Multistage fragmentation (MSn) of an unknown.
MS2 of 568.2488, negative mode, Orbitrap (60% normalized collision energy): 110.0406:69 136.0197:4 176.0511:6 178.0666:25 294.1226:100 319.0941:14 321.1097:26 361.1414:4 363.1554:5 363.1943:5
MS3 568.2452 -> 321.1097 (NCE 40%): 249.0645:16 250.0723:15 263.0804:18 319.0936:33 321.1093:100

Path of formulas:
C31H31FN7O3- -(C15H18FNO)-> C16H13N6O2-
{"adduct": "[M-H]-", "formula": "C31H32FN7O3", "name": "CDK9-IN-8", "smiles": "CN(C)C(=O)c1cc2cnc(Nc3ccc(NC(=O)C4(C(=O)Nc5ccc(F)cc5)CC4)cc3)nc2n1C1CCCC1"}
